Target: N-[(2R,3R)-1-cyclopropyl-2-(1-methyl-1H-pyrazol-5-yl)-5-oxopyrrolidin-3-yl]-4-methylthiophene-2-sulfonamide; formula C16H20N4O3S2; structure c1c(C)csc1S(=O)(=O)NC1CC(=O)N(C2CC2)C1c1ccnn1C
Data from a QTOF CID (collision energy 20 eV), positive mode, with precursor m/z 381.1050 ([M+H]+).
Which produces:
strong (>30%): 220.132 381.105 [C16H21N4O3S2+]
medium (5-30%): 137.071 [C7H9N2O+] 160.973 [C5H5O2S2+] 191.064 299.052 [C12H15N2O3S2+] 324.047 [C13H14N3O3S2+]
weak (<5%): 123.092 [C7H11N2+] 137.095 162.066 [C8H8N3O+] 163.075 164.082 [C8H10N3O+] 191.093 [C9H11N4O+] 204.113 [C11H14N3O+] 219.124 [C11H15N4O+] 296.052 [C12H14N3O2S2+] 298.068 [C12H16N3O2S2+]
